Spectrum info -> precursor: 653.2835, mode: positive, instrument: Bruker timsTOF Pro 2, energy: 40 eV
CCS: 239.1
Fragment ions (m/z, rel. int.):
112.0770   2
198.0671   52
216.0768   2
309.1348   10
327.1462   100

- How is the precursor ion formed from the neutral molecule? [2M+H]+
- Exact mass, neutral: 326.1379
- Molecular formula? C17H18N4O3
- Substructures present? carboxylic acid, amide, aniline nitrogen, benzene ring, piperidine
- Compound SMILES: O=C(O)C1CCCN(C(=O)c2cccc(Nc3cnccn3)c2)C1
